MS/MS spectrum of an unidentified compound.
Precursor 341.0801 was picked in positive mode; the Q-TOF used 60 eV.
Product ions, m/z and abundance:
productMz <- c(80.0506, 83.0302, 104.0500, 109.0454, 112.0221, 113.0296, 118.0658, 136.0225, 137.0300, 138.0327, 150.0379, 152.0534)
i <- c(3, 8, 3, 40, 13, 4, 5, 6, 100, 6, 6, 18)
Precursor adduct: [M+H]+
Formula, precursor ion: C15H18FN2O2S2+
Identify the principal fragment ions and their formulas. 152.0534 C8H10NS+, 113.0296 C5H7NS+, 109.0454 C7H6F+
Give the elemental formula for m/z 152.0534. C8H10NS+
Telltale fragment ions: 109.0454 = fluorobenzyl
Assigned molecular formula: C15H17FN2O2S2
SMILES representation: C(c1ccccc1F)S(=O)(=O)NC1(c2nc(C)cs2)CCC1
